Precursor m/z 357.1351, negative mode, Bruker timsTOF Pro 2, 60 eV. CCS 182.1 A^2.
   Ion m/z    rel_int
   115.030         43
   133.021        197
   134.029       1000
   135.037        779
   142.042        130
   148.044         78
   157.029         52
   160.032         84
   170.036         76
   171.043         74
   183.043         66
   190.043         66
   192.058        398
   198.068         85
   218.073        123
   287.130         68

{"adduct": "[M-H]-", "neutral_mass": "358.1417", "precursor_ion": "C16H17F4N4O-", "fragments": "192.058 C9H7FN3O-, 135.037 C7H4FN2-, 134.029 C7H3FN2-", "formula": "C16H18F4N4O", "rdbe": "8", "groups": "amide, tertiary amine, benzene ring, piperidine, imidazole, trifluoromethyl, aryl fluoride", "smiles": "CN(C(=O)c1ccc2[nH]cnc2c1F)C1CCN(CC(F)(F)F)CC1", "name": "4-fluoro-N-methyl-N-[1-(2,2,2-trifluoroethyl)piperidin-4-yl]-1H-1,3-benzodiazole-5-carboxamide"}
